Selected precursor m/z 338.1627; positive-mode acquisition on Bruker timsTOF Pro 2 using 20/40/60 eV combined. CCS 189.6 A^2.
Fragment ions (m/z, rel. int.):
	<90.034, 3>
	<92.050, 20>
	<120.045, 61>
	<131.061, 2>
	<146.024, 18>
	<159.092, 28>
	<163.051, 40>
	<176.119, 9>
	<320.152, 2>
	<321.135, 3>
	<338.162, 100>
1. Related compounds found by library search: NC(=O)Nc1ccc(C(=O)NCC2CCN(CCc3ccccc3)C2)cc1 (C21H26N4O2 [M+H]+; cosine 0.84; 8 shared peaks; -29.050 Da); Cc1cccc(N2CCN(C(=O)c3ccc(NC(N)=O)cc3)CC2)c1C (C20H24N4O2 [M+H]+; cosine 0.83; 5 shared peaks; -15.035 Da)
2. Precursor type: [M+H]+
3. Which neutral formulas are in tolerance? C18H19N5O2 (+4.6 ppm), C15H29ClNO3P (-5.7 ppm), C15H20F5N3 (-6.9 ppm), C10H18F3N9O (-9.5 ppm); 35 CHNOPSFCl formulas within 10 ppm
4. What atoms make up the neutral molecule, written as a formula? C18H19N5O2
5. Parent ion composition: C18H20N5O2+
6. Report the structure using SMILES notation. NC(=O)Nc1ccc(C(=O)NCCCc2nc3ccccc3[nH]2)cc1
